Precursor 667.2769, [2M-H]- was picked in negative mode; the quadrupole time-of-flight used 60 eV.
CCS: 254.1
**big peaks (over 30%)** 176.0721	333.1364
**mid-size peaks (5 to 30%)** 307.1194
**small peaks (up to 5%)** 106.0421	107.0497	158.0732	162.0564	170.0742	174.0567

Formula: C19H18N4O2
Fragments: 333.1364 C19H17N4O2-; 307.1194 C17H15N4O2-; 176.0721 C10H10NO2-
Name: 2-methyl-5-{3-phenyl-5H,6H,7H,8H-[1,2,4]triazolo[4,3-a]pyrazine-7-carbonyl}phenol
Smiles: Cc1ccc(C(=O)N2CCn3c(nnc3-c3ccccc3)C2)cc1O
